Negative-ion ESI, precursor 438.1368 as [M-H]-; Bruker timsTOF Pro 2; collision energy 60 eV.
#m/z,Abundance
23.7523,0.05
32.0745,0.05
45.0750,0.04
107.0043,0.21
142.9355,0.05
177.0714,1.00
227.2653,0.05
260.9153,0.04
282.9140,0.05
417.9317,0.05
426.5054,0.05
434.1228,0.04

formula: C19H26ClN5O3S
precursor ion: C19H25ClN5O3S-
groups: sulfonamide; urea; benzene ring; pyrrolidine; pyrazole; aryl chloride
smiles: CCNS(=O)(=O)C1CCN(C(=O)Nc2cnn(-c3ccccc3Cl)c2C(C)C)C1
